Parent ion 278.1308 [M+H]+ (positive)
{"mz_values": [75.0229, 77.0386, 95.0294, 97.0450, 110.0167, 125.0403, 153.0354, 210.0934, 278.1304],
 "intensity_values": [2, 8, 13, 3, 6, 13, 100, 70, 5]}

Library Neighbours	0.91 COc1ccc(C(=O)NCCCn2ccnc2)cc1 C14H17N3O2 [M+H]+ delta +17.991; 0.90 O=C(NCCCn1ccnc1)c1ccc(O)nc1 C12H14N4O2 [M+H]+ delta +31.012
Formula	C14H16FN3O2
Smiles	COc1ccc(C(=O)NCCCn2ccnc2)cc1F
Instrument	Bruker timsTOF Pro 2
Collision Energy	20/40/60 eV combined
Ccs	166.7
